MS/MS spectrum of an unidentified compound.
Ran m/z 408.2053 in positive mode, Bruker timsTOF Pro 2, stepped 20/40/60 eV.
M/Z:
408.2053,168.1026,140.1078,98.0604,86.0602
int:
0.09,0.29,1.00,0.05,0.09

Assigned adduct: [M+H]+. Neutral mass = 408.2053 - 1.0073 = 407.1980 Da.
88 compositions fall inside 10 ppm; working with C21H30ClN3O3 (+1.1 ppm; RDBE 8).
What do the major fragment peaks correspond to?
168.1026 C9H14NO2+, loss of C12H17ClN2O
140.1078 C8H14NO+, loss of C13H17ClN2O2
98.0604 C5H8NO+, loss of C16H23ClN2O2
86.0602 C4H8NO+, loss of C17H23ClN2O2
Proposed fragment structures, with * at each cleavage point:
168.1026 *C(=O)C(C(C)C)N1CCCC1=O
140.1078 *C(C(C)C)N1CCCC1=O
98.0604 *C(*)N1CCCC1=O
86.0602 *N1CCCC1=O
Verdict: CC(C)C(C(=O)N1CCN(CCOc2ccc(Cl)cc2)CC1)N1CCCC1=O (formula C21H30ClN3O3).
